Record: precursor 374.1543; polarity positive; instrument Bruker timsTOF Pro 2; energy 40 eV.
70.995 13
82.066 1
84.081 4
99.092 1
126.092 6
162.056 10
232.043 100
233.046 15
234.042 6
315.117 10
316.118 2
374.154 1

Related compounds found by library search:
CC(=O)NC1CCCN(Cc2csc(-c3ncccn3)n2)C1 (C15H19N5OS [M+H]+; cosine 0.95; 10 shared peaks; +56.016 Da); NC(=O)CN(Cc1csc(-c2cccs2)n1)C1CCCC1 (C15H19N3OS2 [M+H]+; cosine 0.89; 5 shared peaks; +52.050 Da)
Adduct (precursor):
[M+H]+
What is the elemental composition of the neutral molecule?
C19H23N3O3S
Which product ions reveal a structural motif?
84.081 = tetrahydropyridinium (piperidine type)
Present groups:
ester; amide; methoxy; tertiary amine; benzene ring; piperidine; thiazole
Known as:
methyl 4-{4-[(3-acetamidopiperidin-1-yl)methyl]-1,3-thiazol-2-yl}benzoate
In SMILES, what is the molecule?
COC(=O)c1ccc(-c2nc(CN3CCCC(NC(C)=O)C3)cs2)cc1
